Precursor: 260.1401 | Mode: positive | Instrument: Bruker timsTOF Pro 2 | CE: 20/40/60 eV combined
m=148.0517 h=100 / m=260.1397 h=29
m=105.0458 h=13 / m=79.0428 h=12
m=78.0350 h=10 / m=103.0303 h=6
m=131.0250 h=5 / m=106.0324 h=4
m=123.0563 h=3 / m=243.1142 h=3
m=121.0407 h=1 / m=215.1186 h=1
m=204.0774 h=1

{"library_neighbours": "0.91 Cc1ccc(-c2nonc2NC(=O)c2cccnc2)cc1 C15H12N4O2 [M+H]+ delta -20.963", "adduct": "[M+H]+", "neutral_mass": "259.1321", "formula": "C14H17N3O2", "smiles": "o1nc(C2CCOC(C)(C)C2)nc1-c1cccnc1"}
